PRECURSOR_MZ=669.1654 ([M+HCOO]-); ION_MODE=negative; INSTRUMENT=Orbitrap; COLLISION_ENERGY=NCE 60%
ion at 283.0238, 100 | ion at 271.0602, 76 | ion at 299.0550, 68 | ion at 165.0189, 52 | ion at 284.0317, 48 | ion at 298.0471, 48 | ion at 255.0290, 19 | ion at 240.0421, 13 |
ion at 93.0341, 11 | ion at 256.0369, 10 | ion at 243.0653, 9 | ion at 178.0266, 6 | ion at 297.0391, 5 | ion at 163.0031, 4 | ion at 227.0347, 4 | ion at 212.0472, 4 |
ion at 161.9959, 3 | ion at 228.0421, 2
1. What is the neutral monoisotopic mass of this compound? 624.1690
2. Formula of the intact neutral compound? C28H32O16
3. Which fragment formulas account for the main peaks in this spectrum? 299.0550 C16H11O6-; 298.0471 C16H10O6-; 271.0602 C15H11O5-
4. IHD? 13
5. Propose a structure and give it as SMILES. COc1cc(O)c2c(=O)c(OC3OC(CO)C(O)C(O)C3O)c(-c3ccc(OC4OC(CO)C(O)C(O)C4O)cc3)oc2c1
6. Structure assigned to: Complanatuside
7. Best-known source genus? Astragalus
